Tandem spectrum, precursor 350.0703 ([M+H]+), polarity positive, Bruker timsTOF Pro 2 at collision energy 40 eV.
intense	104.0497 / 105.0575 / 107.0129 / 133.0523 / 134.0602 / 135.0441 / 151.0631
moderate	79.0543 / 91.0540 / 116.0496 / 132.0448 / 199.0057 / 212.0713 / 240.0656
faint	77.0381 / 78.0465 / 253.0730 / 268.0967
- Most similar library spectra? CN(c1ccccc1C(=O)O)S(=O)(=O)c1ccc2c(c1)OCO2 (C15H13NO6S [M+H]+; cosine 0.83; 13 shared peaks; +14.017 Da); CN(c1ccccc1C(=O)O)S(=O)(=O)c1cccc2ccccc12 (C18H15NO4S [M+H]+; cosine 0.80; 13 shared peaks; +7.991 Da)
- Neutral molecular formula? C16H15NO6S
- Which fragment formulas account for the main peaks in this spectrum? 151.0631 C8H9NO2+, 134.0602 C8H8NO+, 105.0575 C7H7N+
- Enter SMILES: c1cccc(N(C)S(=O)(=O)c2cccc3c2OCCO3)c1C(=O)O
- What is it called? 2-(N-methyl-2,3-dihydro-1,4-benzodioxine-5-sulfonamido)benzoic acid
